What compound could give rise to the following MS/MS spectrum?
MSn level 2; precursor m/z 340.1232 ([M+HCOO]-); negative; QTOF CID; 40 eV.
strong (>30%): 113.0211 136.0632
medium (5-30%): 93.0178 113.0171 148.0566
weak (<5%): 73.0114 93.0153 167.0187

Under [M+HCOO]-, neutral M equals 340.1232 - 44.9982 = 295.1250 Da.
Mass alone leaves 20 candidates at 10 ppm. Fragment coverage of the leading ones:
C13H15F2N5O +1.8 ppm, 100%
C10H16F3N5O2 -2.1 ppm, 87%
C9H22N5O2PS +6.1 ppm, 98%
C13H15F2N5O accounts for the largest share of fragment intensity and is selected (+1.8 ppm, RDBE 8).
The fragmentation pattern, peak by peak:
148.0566 C9H7FN-, loss of C5H9FN4O3
136.0632 C5H6N5-, loss of C9H10F2O3
113.0211 C6H3F2-, loss of C8H13N5O3
Here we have 1-[1-(2,4-difluorophenyl)ethyl]-3-[(1-methyl-1H-1,2,4-triazol-5-yl)methyl]urea, C13H15F2N5O, whose SMILES is c1(C(C)NC(=O)NCc2ncnn2C)ccc(F)cc1F.
